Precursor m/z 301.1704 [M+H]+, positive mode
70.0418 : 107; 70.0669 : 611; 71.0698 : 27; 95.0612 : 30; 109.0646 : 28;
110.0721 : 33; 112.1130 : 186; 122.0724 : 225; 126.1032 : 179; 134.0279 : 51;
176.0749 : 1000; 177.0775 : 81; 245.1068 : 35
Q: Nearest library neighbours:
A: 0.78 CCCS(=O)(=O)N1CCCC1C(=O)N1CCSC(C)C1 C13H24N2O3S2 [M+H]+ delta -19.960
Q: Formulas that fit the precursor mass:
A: C8H19F3N8O (-0.9 ppm), C13H24N4O2S (+3.8 ppm), C12H26ClFN2O3 (+5.1 ppm); 23 CHNOPSFCl formulas within 10 ppm
Q: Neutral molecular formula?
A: C13H24N4O2S
Q: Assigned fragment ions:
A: 245.1068 C9H17N4O2S+, 176.0749 C7H14NO2S+, 134.0279 C4H8NO2S+, 126.1032 C6H12N3+, 122.0724 C6H8N3+, 110.0721 C5H8N3+, 70.0669 C4H8N+, 70.0418 C2H4N3+
Q: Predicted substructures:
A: sulfonamide, pyrrolidine
Q: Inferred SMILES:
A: CCCS(=O)(=O)N1CCCC1c1nncn1CC(C)C
Q: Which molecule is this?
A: 4-(2-methylpropyl)-3-[1-(propane-1-sulfonyl)pyrrolidin-2-yl]-4H-1,2,4-triazole
Q: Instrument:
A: Bruker timsTOF Pro 2
Q: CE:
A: 40 eV
